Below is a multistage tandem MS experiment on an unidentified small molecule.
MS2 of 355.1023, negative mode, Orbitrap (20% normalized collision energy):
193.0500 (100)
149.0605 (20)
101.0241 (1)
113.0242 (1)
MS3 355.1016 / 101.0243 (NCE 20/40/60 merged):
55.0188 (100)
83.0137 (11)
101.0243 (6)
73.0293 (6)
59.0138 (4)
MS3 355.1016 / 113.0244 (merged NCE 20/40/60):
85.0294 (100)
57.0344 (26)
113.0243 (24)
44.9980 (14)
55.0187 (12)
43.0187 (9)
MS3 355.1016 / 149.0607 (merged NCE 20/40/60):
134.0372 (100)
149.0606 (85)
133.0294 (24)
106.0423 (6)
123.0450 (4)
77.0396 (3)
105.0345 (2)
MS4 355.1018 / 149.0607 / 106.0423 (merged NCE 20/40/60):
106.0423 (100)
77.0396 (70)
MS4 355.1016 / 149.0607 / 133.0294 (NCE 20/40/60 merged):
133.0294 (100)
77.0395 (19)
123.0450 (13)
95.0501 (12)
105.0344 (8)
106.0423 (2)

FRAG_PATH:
C16H19O9-, minus C12H14O6 gives C4H5O3-
C16H19O9-, minus C11H14O6 gives C5H5O3-
C16H19O9-, minus C7H10O7 gives C9H9O2-, minus C2H3O gives C7H6O-
C16H19O9-, minus C7H10O7 gives C9H9O2-, minus CH4 gives C8H5O2-
What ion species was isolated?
[M-H]-
Identify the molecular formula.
C16H20O9
Chemotaxonomic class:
Organic oxygen compounds > Organooxygen compounds > Carbohydrates and carbohydrate conjugates
Candidate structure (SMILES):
COc1ccc(C=CC(=O)O)c(OC2OC(CO)C(O)C(O)C2O)c1
